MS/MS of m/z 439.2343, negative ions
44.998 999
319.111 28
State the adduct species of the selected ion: [M+HCOO]-
What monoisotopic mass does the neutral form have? 394.2369
Formula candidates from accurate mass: C19H35FO7 (-1.5 ppm), C23H30N4O2 (-2.0 ppm), C10H29F3N10O3 (-3.9 ppm), C18H33F3N4S (-4.3 ppm); 26 CHNOPSFCl formulas within 5 ppm
Anyone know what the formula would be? C23H30N4O2
What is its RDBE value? 11
What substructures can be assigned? amide; tertiary amine; urea; benzene ring; piperazine
Annotation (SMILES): Cc1cc(C)c(CNC(=O)N2CCN(C(C(N)=O)c3ccccc3)CC2)c(C)c1
Instrument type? Orbitrap ID-X
CE: NCE 20
